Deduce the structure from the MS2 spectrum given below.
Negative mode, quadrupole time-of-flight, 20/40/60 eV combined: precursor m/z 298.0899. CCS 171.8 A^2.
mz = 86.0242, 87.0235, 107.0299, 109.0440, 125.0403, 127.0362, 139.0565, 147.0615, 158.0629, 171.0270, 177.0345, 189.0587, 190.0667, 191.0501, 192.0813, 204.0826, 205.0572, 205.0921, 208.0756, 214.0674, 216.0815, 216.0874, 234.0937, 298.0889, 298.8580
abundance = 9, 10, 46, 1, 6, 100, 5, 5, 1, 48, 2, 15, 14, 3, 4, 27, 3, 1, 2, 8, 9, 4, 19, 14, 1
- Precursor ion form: [M-H]-
- exact_mass_neutral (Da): 299.0969
- MS2 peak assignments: 234.0937 C13H13FNO2-, 204.0826 C12H11FNO-, 127.0362 C7H5F2-, 107.0299 C7H4F-, 87.0235 C7H3-
- Neutral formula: C14H15F2NO4
- SMILES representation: C(C(=O)O)C1CN(C(=O)c2cc(F)c(C)cc2F)CCO1
